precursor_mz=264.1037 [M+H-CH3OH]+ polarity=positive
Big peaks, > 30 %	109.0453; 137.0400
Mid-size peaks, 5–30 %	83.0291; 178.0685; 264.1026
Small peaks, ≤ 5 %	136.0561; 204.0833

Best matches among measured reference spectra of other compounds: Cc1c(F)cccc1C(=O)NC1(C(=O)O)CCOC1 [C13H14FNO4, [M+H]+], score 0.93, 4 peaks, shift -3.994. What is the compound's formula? C15H18FNO4. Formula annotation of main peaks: 178.0685 C10H9FNO+; 137.0400 C8H6FO+; 109.0453 C7H6F+. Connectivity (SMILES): COCC1(C(=O)O)CCCN1C(=O)c1cc(F)ccc1C. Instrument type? Bruker timsTOF Pro 2. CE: 40 eV. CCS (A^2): 153.1.
